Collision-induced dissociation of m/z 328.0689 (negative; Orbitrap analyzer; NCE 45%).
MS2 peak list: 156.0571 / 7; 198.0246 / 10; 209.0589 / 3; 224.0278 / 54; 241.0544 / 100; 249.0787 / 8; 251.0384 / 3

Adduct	[M-H]-
Neutral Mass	329.0769
Formula	C15H15N5S2
Fragments	241.0544 C12H9N4S-, 224.0278 C12H6N3S-
Smiles	CCNC(=S)NNc1ncnc2scc(-c3ccccc3)c12
